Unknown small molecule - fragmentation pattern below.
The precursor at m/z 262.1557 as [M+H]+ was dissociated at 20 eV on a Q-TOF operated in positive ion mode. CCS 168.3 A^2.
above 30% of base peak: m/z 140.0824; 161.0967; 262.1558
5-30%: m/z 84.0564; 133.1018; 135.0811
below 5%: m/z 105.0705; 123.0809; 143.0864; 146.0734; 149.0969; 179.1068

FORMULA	C14H19N3O2
SMILES	Cc1cc(C)cc(OCC(O)Cn2cc(C)nn2)c1
